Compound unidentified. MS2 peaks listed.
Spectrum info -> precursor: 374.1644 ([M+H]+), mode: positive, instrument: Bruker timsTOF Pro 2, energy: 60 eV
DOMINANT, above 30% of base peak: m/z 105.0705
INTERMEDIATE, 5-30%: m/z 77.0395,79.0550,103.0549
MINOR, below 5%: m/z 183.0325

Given [M+H]+, one obtains M = 374.1644 - 1.0073 = 373.1571 Da.
73 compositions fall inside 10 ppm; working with C20H24ClN3O2 (+3.8 ppm; RDBE 10).
Annotated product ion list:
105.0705 C8H9+, loss of C12H16ClN3O2
103.0549 C8H7+, loss of C12H18ClN3O2
79.0550 C6H7+, loss of C14H18ClN3O2
77.0395 C6H5+, loss of C14H20ClN3O2; phenyl
Putative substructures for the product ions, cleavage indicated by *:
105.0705 *Cc1ccccc1C
103.0549 *Cc1ccccc1C
79.0550 *c1ccccc1*
77.0395 *c1ccccc1*
Solution: 3-chloro-N-ethyl-N-[(2-methylphenyl)methyl]-5-(morpholine-4-carbonyl)pyridin-2-amine (C20H24ClN3O2), SMILES CCN(Cc1ccccc1C)c1ncc(C(=O)N2CCOCC2)cc1Cl.
